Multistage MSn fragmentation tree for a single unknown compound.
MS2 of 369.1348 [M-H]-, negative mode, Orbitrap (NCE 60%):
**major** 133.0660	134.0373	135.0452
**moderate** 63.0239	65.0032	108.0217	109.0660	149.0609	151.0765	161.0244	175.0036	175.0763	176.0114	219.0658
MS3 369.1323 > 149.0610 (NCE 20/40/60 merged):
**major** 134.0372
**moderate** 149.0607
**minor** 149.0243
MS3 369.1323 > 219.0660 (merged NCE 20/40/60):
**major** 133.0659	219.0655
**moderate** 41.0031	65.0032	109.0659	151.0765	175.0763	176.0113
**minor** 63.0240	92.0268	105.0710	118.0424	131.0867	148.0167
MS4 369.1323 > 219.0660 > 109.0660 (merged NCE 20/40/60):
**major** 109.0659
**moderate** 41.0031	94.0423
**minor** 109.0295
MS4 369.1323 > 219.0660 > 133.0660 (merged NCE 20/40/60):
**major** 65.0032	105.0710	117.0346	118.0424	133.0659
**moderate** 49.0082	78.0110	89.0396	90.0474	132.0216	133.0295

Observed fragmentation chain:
C21H21O6- -(C12H12O4)-> C9H9O2-
C21H21O6- -(C9H10O2)-> C12H11O4- -(C5H2O3)-> C7H9O-
C21H21O6- -(C9H10O2)-> C12H11O4- -(C3H2O3)-> C9H9O-
1. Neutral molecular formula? C21H22O6
2. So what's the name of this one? 5,7-dihydroxy-2-(4-hydroxy-3-methoxyphenyl)-6-(3-methylbut-2-enyl)-2,3-dihydrochromen-4-one
3. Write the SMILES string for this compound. COc1cc(C2CC(=O)c3c(cc(O)c(CC=C(C)C)c3O)O2)ccc1O
